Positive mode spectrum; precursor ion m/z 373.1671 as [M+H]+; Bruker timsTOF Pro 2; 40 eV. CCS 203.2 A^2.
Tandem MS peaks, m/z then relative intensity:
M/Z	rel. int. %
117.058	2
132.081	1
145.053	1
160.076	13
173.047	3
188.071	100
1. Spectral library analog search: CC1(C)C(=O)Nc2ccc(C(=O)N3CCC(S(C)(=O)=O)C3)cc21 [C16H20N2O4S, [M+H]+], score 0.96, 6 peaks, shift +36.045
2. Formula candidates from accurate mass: C22H20N4O2 (+3.2 ppm), C17H18F2N8 (-6.5 ppm), C15H25FN6S2 (+8.6 ppm); 81 CHNOPSFCl formulas within 10 ppm
3. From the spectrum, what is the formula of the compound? C22H20N4O2
4. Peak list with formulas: 188.071 C11H10NO2+; 160.076 C10H10NO+
5. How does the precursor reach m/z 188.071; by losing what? C11H11N3
6. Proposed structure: CC1(C)C(=O)Nc2ccc(C(=O)NCc3ncc(-c4ccccc4)cn3)cc21
7. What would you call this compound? 3,3-dimethyl-2-oxo-N-[(5-phenylpyrimidin-2-yl)methyl]-2,3-dihydro-1H-indole-5-carboxamide
